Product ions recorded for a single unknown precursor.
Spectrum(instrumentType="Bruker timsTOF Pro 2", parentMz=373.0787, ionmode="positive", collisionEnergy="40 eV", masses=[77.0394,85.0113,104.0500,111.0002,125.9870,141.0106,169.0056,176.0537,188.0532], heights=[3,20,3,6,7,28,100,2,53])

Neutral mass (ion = [M+H]+): 373.0787 - 1.0073 = 372.0714 Da.
Of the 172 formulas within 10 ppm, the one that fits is C19H17ClN2O2S (+4.0 ppm, RDBE 12).
Assign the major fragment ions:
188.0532 C11H10NS+, loss of C8H8ClNO2
169.0056 C8H6ClO2+, loss of C11H12N2S
141.0106 C7H6ClO+, loss of C12H12N2OS
125.9870 C6H3ClO+, loss of C13H15N2OS
111.0002 C6H4Cl+, loss of C13H14N2O2S
77.0394 C6H5+, loss of C13H13ClN2O2S; phenyl
Fragment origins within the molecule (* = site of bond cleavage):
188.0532 *CCc1csc(-c2ccccc2)n1
169.0056 *C(=O)c1cc(Cl)cc(OC)c1
141.0106 *c1cc(Cl)cc(OC)c1
125.9870 *Oc1cc(*)cc(Cl)c1
Structure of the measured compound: 3-chloro-5-methoxy-N-[2-(2-phenyl-1,3-thiazol-4-yl)ethyl]benzamide, C19H17ClN2O2S, COc1cc(Cl)cc(C(=O)NCCc2csc(-c3ccccc3)n2)c1.
